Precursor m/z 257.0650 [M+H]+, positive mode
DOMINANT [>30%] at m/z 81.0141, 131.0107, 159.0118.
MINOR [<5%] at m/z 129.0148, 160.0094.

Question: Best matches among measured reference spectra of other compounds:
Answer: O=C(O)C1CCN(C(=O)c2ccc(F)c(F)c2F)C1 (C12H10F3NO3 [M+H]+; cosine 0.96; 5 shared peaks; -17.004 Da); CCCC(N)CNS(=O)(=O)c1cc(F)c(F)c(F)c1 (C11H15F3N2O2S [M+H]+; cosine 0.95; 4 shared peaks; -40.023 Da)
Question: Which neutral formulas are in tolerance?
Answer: C10H7F3N4O (+2.1 ppm), C10H15F3S2 (+3.9 ppm), C7H14ClFN4OS (+6.4 ppm), C13H6F2N4 (+6.5 ppm), C6H14FN4O2PS (+7.1 ppm); 25 CHNOPSFCl formulas within 10 ppm
Question: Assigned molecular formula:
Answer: C10H7F3N4O
Question: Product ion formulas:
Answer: 131.0107 C6H2F3+
Question: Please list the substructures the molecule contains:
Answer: amide; benzene ring; aryl fluoride
Question: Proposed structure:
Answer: Cc1nc(NC(=O)c2c(F)ccc(F)c2F)n[nH]1
Question: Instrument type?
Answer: Bruker timsTOF Pro 2
Question: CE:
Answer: 60 eV
Question: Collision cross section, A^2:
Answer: 150.9
